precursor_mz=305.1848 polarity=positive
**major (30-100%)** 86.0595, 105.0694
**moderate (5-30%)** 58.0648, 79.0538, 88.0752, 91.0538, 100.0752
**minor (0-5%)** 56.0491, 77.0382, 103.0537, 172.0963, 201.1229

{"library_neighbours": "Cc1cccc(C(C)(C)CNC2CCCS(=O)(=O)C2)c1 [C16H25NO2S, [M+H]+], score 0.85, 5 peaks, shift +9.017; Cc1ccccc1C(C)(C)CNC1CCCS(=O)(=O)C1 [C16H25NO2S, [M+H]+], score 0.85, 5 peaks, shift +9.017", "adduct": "[M+H]+", "formula": "C17H24N2O3", "fragments": "105.0694 C8H9+; 103.0537 C8H7+; 100.0752 C5H10NO+; 91.0538 C7H7+; 88.0752 C4H10NO+; 86.0595 C4H8NO+; 79.0538 C6H7+; 58.0648 C3H8N+", "smiles": "c1ccccc1C(C)N1CCOC(C(=O)N2CCOCC2)C1", "instrument": "Orbitrap ID-X", "collision_energy": "NCE 60"}
